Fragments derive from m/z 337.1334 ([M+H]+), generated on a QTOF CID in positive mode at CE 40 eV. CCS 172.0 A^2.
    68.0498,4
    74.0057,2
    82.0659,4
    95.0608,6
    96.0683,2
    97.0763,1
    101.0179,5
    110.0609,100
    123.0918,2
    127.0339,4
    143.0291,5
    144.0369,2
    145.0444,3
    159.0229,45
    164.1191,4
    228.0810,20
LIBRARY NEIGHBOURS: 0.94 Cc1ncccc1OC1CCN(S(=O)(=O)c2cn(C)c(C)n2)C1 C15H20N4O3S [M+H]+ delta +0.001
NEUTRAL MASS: 336.1256
FORMULA: C15H20N4O3S
PRECURSOR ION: C15H21N4O3S+
NAME: 5-({1-[(1,2-dimethyl-1H-imidazol-4-yl)sulfonyl]pyrrolidin-3-yl}oxy)-2-methylpyridine
SMILES: Cc1ccc(OC2CCN(S(=O)(=O)c3cn(C)c(C)n3)C2)cn1
